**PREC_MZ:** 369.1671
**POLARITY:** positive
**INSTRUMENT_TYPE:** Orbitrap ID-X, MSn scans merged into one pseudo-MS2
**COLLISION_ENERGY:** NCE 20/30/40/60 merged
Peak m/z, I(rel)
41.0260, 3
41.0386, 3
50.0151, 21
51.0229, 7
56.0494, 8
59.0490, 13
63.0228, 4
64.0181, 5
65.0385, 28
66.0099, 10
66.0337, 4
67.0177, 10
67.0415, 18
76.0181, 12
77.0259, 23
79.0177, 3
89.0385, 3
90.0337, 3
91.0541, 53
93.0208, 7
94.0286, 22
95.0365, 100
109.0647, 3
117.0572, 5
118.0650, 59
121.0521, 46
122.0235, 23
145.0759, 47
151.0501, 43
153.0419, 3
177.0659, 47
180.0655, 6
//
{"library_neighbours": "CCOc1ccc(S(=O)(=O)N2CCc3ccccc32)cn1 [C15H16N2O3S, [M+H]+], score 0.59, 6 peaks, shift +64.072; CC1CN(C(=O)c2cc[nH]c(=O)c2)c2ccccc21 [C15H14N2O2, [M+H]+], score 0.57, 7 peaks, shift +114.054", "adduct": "[M+H]+", "formula": "C18H20N6O3", "groups": "amide; methoxy; benzene ring; pyridine", "smiles": "COCCOc1cc(C(=O)NCc2nnnn2-c2ccc(C)cc2)ccn1"}
